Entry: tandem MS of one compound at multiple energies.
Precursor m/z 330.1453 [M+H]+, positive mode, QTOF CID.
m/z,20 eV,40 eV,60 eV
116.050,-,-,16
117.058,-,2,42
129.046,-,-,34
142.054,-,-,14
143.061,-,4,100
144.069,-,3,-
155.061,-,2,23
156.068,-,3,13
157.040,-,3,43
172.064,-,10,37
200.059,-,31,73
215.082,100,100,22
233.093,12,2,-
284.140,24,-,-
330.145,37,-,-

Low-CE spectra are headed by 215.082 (C12H11N2O2+); high-CE spectra are headed by 143.061 (C9H7N2+).
FRAGMENTS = 284.140 C16H18N3O2+, 215.082 C12H11N2O2+, 200.059 C11H8N2O2+, 172.064 C10H8N2O+, 156.068 C10H8N2+, 155.061 C10H7N2+, 143.061 C9H7N2+, 142.054 C9H6N2+
FORMULA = C17H19N3O4
SMILES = COc1ccc(C)cc1-n1ccc(C(=O)N2CCCC2C(=O)O)n1
